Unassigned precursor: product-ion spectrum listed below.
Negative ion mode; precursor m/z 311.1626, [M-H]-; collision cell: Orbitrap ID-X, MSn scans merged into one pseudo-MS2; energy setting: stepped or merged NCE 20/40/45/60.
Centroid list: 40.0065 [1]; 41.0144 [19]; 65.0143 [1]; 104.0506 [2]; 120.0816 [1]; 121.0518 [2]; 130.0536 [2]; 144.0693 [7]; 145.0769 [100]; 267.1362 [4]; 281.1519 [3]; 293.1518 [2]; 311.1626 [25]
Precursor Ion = C16H19N6O-
Formula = C16H20N6O
Smiles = Cc1cc(C)cc(Nc2nc(NCCO)c3cnn(C)c3n2)c1
